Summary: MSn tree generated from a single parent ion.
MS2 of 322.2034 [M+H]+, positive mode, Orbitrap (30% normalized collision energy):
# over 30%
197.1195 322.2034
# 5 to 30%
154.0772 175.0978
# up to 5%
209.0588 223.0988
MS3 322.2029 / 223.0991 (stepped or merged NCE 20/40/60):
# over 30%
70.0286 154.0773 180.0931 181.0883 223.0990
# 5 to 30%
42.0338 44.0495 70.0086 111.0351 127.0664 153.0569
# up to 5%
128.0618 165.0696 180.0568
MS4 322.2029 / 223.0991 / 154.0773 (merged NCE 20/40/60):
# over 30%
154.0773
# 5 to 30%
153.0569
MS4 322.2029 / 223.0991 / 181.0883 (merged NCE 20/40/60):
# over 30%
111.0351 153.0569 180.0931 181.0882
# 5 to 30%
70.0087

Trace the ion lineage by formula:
C16H25FN5O+, minus C6H13N gives C10H12FN4O+, minus C3H3NO gives C7H9FN3+
C16H25FN5O+, minus C6H13N gives C10H12FN4O+, minus C2H2O gives C8H10FN4+
Anyone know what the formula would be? C16H24FN5O
Name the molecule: N-Cyclohexyl-4-(5-fluoro-6-methylpyrimidin-4-yl)piperazine-1-carboxamide
SMILES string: Cc1ncnc(N2CCN(C(=O)NC3CCCCC3)CC2)c1F
